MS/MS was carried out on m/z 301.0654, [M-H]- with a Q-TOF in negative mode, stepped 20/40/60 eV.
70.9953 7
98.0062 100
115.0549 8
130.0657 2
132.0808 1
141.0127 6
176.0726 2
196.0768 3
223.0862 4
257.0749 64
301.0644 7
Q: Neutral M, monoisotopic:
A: 302.0725
Q: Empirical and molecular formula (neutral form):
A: C15H14N2O3S
Q: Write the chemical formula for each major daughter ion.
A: 257.0749 C14H13N2OS-, 115.0549 C9H7-, 98.0062 C4H4NS-
Q: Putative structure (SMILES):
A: O=C(Cc1cncs1)NC1CC(C(=O)O)c2ccccc21
